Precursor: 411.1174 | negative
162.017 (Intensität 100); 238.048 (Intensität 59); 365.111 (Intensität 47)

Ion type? [M+HCOO]-. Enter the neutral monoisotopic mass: 366.1191. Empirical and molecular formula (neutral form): C18H17F3N2O3. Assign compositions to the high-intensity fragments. 365.111 C18H16F3N2O3-, 162.017 C6H3F3NO-. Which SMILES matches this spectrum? O=C(NC1CCOCC1)c1ccc(Oc2ccc(C(F)(F)F)cn2)cc1. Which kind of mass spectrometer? Bruker timsTOF Pro 2. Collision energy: 40 eV. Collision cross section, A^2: 207.9.
